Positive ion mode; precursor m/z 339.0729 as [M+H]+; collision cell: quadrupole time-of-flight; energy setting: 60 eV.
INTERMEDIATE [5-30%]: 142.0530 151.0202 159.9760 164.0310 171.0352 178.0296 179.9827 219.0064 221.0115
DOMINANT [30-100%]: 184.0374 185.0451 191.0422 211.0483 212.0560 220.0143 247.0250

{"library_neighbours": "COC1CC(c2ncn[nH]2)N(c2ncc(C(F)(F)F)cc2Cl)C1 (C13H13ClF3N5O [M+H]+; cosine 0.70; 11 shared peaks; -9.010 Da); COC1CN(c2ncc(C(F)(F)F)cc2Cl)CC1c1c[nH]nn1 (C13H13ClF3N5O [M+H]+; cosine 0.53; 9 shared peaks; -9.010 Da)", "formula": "C13H14ClF3N2O3", "fragments": "247.0250 C10H7ClF3N2+, 220.0143 C9H6ClF3N+, 212.0560 C10H7F3N2+", "groups": "ester; methoxy; pyridine; pyrrolidine; trifluoromethyl; aryl chloride", "smiles": "COC(=O)C1CC(OC)CN1c1ncc(C(F)(F)F)cc1Cl"}
